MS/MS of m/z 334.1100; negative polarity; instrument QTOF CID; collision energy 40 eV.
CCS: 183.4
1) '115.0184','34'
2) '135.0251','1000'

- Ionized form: [M-H]-
- Neutral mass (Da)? 335.1169
- So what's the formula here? C17H18FNO5
- Assigned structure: O=C(O)CCN(C(=O)c1cc2cc(F)ccc2o1)C1CCOCC1
